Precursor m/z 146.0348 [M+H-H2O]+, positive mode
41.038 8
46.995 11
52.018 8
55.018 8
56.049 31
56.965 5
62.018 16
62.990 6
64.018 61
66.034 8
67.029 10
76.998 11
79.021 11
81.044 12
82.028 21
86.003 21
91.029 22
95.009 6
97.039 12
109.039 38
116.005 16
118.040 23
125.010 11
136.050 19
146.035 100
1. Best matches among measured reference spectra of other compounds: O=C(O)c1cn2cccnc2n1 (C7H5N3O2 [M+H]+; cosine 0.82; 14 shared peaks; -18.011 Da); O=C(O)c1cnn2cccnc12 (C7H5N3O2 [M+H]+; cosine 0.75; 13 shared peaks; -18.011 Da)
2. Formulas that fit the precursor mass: C7H5N3O2 (-0.5 ppm)
3. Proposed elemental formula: C7H5N3O2
4. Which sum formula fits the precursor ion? C7H4N3O+
5. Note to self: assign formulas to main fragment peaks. 118.040 C6H4N3+
6. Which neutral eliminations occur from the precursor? CO (carbon monoxide) to 118.040
7. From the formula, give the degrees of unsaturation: 7
8. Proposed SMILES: O=C(O)c1ncn2cccnc12
9. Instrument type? Orbitrap ID-X
10. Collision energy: NCE 20/45/60 merged
